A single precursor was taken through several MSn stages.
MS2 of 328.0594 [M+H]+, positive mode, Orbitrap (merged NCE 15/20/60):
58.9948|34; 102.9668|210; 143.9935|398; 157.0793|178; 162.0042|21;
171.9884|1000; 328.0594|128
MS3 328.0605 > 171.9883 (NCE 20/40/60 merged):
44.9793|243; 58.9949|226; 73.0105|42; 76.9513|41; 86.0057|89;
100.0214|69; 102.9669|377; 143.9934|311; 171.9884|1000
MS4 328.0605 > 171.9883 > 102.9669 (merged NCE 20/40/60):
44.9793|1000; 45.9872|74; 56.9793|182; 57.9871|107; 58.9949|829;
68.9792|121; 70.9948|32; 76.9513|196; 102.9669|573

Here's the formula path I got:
C13H18N3OS3+ -(C7H12N2S)-> C6H6NOS2+
- what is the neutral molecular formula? C13H17N3OS3
- Inferred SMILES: Cc1csc(SCC(=O)Nc2nc(C(C)(C)C)cs2)n1
